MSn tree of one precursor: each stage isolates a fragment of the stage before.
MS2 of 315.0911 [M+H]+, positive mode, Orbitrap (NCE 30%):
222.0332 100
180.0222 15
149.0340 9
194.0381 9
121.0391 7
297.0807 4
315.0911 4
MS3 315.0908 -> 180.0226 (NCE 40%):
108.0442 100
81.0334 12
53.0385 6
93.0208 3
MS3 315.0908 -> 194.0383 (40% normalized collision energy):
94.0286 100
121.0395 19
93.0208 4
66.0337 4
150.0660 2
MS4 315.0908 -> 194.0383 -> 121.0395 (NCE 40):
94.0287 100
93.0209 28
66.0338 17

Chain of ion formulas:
C15H15N4O2S+ -(C8H9NO)-> C7H6N3OS+
C15H15N4O2S+ -(C7H7NO)-> C8H8N3OS+
1. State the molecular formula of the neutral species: C15H14N4O2S
2. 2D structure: Cn1c(SCC(=O)Nc2ccccc2)nnc1-c1ccco1
